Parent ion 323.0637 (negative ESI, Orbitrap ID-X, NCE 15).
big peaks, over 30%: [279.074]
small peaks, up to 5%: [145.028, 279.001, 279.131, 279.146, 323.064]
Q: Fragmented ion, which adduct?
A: [M-H]-
Q: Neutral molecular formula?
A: C15H11F3N2O3
Q: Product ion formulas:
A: 279.074 C14H10F3N2O-
Q: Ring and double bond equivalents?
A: 10
Q: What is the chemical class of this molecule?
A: Trifluoromethylbenzenes
Q: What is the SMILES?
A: Cc1cccc(NC(=O)c2ccc(C(F)(F)F)cc2C(=O)O)n1
